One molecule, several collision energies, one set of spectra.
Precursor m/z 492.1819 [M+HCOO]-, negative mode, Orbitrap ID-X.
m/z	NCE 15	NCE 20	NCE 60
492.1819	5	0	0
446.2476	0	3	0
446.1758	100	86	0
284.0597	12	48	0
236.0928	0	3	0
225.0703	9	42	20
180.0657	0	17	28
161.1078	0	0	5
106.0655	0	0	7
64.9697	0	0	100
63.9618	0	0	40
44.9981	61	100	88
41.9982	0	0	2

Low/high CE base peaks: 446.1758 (C22H28N3O5S-) / 64.9697 (HO2S-).
Product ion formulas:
446.1758 C22H28N3O5S-; 284.0597 C12H14NO5S-; 225.0703 C10H13N2O2S-; 64.9697 HO2S-; 63.9618 O2S-
Candidate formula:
C22H29N3O5S
Please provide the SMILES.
COc1cc(OC)cc(C(=O)NCCCS(=O)(=O)N2CCN(c3ccccc3)CC2)c1
